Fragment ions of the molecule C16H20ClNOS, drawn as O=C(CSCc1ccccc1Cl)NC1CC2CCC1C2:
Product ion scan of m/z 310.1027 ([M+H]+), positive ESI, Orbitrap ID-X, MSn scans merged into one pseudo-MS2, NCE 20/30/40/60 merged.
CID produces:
mid-size peaks [5–30 %]: [67.0540 [C5H7+], 90.0463 [C7H6+], 98.9995, 310.1027 [C16H21ClNOS+]]
big peaks [> 30 %]: [89.0384 [C7H5+], 95.0853 [C7H11+], 125.0150 [C7H6Cl+], 216.0244 [C9H11ClNOS+]]
